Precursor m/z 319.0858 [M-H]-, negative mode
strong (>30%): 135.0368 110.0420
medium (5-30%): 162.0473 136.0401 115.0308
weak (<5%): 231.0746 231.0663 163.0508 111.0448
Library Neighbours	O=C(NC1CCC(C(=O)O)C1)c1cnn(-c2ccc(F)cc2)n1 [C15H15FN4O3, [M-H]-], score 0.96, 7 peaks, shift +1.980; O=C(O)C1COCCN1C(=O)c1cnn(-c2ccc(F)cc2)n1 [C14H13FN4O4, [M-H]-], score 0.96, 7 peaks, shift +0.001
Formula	C14H13FN4O4
Fragments	162.0473 C8H5FN3-
Groups	carboxylic acid; amide; benzene ring; morpholine; aryl fluoride
Smiles	C1(C(=O)O)CN(C(=O)c2cnn(-c3ccc(F)cc3)n2)CCO1
Instrument	Bruker timsTOF Pro 2
Collision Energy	40 eV
Ccs	175.2
